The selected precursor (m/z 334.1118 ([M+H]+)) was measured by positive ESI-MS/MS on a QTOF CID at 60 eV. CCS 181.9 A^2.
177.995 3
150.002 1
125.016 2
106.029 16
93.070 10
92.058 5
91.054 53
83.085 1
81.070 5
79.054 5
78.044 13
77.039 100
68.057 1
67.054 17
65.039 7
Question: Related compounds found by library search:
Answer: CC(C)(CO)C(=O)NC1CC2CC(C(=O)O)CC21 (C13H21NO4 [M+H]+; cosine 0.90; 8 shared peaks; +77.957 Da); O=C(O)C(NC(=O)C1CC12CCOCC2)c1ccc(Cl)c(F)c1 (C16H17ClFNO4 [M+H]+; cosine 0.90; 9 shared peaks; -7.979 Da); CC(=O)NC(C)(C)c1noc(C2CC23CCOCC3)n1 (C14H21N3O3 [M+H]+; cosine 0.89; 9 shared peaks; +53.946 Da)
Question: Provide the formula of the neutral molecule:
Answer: C17H19NO4S
Question: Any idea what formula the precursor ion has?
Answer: C17H20NO4S+
Question: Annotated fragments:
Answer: 93.070 C7H9+; 91.054 C7H7+; 77.039 C6H5+; 67.054 C5H7+; 65.039 C5H5+
Question: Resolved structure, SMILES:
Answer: CCOC1CC(OC(=O)c2csc(-c3ccco3)n2)C12CCC2
